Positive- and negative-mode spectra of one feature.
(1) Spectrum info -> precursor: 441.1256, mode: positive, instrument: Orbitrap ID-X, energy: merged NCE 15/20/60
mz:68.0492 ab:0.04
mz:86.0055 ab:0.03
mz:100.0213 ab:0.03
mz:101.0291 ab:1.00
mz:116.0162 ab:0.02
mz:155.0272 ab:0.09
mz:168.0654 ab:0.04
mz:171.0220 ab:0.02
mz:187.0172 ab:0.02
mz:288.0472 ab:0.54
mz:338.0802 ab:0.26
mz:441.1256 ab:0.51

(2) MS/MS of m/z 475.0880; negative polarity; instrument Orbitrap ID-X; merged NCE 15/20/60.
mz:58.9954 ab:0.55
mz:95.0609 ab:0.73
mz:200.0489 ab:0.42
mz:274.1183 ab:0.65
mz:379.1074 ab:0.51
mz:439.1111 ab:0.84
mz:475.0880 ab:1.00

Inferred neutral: 440.1183 from 441.1256 as [M+H]+, 440.1186 from 475.0880 as [M+Cl]-
{"formula": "C18H24N4O5S2", "fragments": "from the [M+Cl]- precursor, 439.1111 C18H23N4O5S2-; 95.0609 C5H7N2-; 58.9954 C2H3S-", "smiles": "CCn1cc(C(=O)Nc2cc(OC)cc(OC)c2)c(S(=O)(=O)N2CCSCC2)n1", "name": "N-(3,5-DIMETHOXYPHENYL)-1-ETHYL-3-(THIOMORPHOLINE-4-SULFONYL)-1H-PYRAZOLE-4-CARBOXAMIDE"}
